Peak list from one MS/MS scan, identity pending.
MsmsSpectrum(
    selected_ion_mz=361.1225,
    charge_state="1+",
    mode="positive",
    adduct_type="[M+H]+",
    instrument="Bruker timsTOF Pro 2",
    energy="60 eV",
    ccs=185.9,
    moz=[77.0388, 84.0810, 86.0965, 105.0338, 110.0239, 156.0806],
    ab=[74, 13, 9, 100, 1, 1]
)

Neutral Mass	360.1144
Precursor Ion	C18H21N2O4S+
Fragments	105.0338 C7H5O+; 86.0965 C5H12N+; 84.0810 C5H10N+; 77.0388 C6H5+
Diagnostic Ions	105.0338 = benzoyl; 84.0810 = tetrahydropyridinium (piperidine type); 77.0388 = phenyl
Formula	C18H20N2O4S
Rdbe	10
Groups	amide; phenol; sulfonamide; benzene ring; piperidine
Smiles	O=C(Nc1cc(S(=O)(=O)N2CCCCC2)ccc1O)c1ccccc1
